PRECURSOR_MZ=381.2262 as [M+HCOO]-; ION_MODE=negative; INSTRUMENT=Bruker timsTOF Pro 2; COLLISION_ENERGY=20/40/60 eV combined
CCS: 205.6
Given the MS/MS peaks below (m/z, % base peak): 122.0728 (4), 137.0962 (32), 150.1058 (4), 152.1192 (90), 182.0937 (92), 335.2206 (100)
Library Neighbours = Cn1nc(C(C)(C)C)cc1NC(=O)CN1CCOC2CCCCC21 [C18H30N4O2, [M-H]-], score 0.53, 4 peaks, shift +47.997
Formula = C16H28N6O2
Name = 2-(4-{[(3-tert-butyl-1-methyl-1H-pyrazol-5-yl)carbamoyl]amino}piperidin-1-yl)acetamide
Smiles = Cn1nc(C(C)(C)C)cc1NC(=O)NC1CCN(CC(N)=O)CC1
